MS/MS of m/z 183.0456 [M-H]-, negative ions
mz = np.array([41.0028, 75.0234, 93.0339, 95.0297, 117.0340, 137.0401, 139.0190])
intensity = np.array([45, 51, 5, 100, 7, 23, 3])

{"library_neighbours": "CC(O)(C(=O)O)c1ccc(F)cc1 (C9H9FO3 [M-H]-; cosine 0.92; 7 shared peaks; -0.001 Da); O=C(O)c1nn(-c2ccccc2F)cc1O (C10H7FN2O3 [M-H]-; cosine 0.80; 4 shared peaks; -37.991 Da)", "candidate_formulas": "C7H11F3S (-2.6 ppm), C6H14Cl2N2 (-2.9 ppm), C9H9FO3 (-3.8 ppm); 6 CHNOPSFCl formulas within 5 ppm", "formula": "C9H9FO3", "fragments": "95.0297 C6H4F-; 75.0234 C6H3-; 41.0028 C2HO-", "smiles": "CC(O)(C(=O)O)c1cccc(F)c1", "instrument": "Orbitrap ID-X", "collision_energy": "NCE 60%"}
